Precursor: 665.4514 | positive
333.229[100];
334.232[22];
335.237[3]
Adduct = [2M+H]+
Formula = C18H28N4O2
Instrument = Bruker timsTOF Pro 2
Collision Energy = 40 eV
Ccs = 265.9
